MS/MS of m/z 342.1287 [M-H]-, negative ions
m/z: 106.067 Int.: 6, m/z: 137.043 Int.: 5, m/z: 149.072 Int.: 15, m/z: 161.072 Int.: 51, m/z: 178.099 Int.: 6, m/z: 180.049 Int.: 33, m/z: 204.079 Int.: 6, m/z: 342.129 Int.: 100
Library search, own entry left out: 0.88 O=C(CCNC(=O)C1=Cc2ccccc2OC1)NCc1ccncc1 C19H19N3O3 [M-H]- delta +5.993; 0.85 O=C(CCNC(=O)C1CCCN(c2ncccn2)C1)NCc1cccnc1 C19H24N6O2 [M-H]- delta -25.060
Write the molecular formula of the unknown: C18H21N3O2S
For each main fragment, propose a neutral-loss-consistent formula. 180.049 C9H10NOS-; 161.072 C9H9N2O-; 149.072 C8H9N2O-
2D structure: Cc1ccc(C2CC2C(=O)NCCC(=O)NCc2cccnc2)s1
Which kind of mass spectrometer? Bruker timsTOF Pro 2
Energy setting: 20 eV
Collision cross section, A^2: 188.6
